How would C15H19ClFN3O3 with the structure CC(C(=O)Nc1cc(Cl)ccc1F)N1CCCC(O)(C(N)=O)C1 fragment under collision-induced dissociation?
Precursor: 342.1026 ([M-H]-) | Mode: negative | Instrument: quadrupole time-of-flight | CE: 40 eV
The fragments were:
[116.0138] 4 C7H2NO-; [124.0762] 6 C7H10NO-; [140.9985] 7; [142.0066] 41; [144.0021] 100 C6H4ClFN-; [151.9911] 85 C7H3ClNO-; [169.0982] 4 C8H13N2O2-; [180.0221] 7 C9H7ClNO-; [197.0940] 5 C9H13N2O3-; [207.0332] 3 C10H8ClN2O-; [249.0444] 3; [279.0912] 3
Collision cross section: 176.3
